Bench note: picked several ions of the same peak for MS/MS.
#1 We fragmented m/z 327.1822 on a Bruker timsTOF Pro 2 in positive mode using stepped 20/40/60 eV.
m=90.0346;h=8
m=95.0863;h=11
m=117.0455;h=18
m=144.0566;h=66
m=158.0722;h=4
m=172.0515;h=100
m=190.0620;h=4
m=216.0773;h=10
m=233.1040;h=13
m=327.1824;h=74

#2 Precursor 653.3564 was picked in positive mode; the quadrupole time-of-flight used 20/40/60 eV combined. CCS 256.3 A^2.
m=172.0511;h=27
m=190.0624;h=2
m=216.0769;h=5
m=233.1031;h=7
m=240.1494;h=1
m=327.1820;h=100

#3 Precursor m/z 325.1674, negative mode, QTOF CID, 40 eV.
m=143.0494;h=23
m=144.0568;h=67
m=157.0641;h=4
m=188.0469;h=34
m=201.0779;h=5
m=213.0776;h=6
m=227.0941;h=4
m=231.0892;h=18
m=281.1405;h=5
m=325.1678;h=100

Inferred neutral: 326.1749 from 327.1822 as [M+H]+; 326.1746 from 653.3564 as [2M+H]+; 326.1747 from 325.1674 as [M-H]-
- Based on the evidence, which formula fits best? C18H22N4O2
- List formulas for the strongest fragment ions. from the [M+H]+ precursor, 233.1040 C11H13N4O2+, 216.0773 C11H10N3O2+, 172.0515 C9H6N3O+, 144.0566 C8H6N3+, 95.0863 C7H11+
- Best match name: 4-[3-(1H-1,2,4-triazol-5-yl)benzoyl]-1-oxa-4-azaspiro[5.5]undecane
- Deduced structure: O=C(c1cccc(-c2ncn[nH]2)c1)N1CCOC2(CCCCC2)C1
